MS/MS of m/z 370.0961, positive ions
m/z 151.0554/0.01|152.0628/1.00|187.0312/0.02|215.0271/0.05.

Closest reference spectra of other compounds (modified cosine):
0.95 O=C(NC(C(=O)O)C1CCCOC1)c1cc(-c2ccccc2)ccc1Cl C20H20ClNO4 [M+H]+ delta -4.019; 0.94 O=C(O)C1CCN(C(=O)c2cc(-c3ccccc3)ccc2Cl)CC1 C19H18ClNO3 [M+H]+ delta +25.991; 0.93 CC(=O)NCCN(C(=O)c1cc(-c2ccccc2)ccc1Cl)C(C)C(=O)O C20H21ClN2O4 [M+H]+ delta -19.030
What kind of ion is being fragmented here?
[M+H]+
Which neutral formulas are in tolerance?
C15H17FN3O5P (-0.4 ppm), C19H16ClN3O3 (+2.2 ppm), C15H20ClF3NO2P (+4.3 ppm), C14H16ClF4N3O2 (+5.7 ppm), C20H11N5O3 (+7.1 ppm); 130 CHNOPSFCl formulas within 10 ppm
Molecular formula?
C19H16ClN3O3
Annotated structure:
O=C(c1cc(-c2ccccc2)ccc1Cl)N1CCOC(c2ncon2)C1
Which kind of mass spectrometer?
Bruker timsTOF Pro 2
Which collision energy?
60 eV
Collision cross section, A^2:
182.8
